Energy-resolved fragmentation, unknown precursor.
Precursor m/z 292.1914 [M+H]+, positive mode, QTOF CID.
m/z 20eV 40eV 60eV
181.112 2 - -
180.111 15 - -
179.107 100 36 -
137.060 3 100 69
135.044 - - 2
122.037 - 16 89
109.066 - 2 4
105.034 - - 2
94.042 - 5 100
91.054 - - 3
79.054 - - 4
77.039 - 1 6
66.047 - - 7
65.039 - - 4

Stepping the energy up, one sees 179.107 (C11H15O2+) lose its lead to 94.042 (C6H6O+).
Fragments	179.107 C11H15O2+; 137.060 C8H9O2+; 122.037 C7H6O2+; 94.042 C6H6O+
Formula	C17H25NO3
Smiles	CCCOc1cc(CN2CC3C(CO)C3C2)ccc1OC
